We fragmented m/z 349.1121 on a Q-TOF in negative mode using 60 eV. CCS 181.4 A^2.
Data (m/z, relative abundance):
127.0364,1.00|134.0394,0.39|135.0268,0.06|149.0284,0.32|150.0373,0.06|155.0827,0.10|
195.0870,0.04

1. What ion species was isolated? [M-H]-
2. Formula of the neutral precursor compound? C16H16F2N4O3
3. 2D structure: Nc1nnc(C23COCC2CN(C(=O)Cc2c(F)cccc2F)C3)o1
